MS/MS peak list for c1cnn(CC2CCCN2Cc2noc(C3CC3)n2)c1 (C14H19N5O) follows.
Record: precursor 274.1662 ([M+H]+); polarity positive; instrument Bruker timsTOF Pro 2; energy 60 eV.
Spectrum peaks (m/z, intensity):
moz 96.081 | int 100
moz 94.065 | int 11
moz 81.057 | int 11
moz 80.049 | int 11
moz 68.050 | int 8
moz 84.081 | int 8
moz 69.070 | int 6
moz 77.039 | int 4
moz 82.065 | int 4
moz 79.054 | int 4
moz 93.058 | int 2
moz 67.055 | int 2
Collision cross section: 162.3
